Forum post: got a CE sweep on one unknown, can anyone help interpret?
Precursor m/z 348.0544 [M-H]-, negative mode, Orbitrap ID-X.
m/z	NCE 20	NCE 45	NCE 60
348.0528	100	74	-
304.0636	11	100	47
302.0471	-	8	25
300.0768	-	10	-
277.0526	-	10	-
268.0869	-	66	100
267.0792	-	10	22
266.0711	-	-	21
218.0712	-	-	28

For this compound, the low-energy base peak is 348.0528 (C19H11ClN3O2-) and the high-energy base peak is 268.0869 (C18H10N3-).
FRAGMENTS	304.0636 C18H11ClN3-; 302.0471 C18H9ClN3-; 268.0869 C18H10N3-; 267.0792 C18H9N3-; 266.0711 C18H8N3-
FORMULA	C19H12ClN3O2
NAME	Silmitasertib
SMILES	O=C(O)c1ccc2c(c1)nc(Nc1cccc(Cl)c1)c1ccncc12
